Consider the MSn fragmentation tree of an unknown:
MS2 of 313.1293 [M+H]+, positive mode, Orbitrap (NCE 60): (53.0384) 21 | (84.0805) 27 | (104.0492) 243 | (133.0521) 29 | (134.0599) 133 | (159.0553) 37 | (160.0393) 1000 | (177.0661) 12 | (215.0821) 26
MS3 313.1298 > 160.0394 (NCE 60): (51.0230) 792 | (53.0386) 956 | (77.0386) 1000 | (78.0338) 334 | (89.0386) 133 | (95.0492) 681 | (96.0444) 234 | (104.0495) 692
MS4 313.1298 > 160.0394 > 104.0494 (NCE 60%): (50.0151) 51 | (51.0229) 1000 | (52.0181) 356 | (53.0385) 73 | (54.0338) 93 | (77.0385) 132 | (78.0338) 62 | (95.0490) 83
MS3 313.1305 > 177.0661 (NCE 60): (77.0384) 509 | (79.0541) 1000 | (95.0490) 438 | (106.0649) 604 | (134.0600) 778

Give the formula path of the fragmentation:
C16H17N4O3+ -(C7H11N3O)-> C9H6NO2+ -(C2O2)-> C7H6N+
C16H17N4O3+ -(C7H8N2O)-> C9H9N2O2+
Q: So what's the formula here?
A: C16H16N4O3
Q: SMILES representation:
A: Cc1ccc2oc(C(=O)N3CCCCC3c3ncon3)cc2n1
